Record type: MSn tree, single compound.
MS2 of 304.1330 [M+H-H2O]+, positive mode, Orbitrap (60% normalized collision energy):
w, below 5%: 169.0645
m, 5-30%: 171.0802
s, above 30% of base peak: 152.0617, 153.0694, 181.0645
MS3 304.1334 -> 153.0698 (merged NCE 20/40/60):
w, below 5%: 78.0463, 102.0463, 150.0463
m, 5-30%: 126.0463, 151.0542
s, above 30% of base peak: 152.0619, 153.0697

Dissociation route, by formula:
C20H18NO2+ -(C8H9NO2)-> C12H9+
{"formula": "C20H19NO3", "smiles": "CC(O)(CNC(=O)c1ccc(-c2ccccc2)cc1)c1ccco1"}
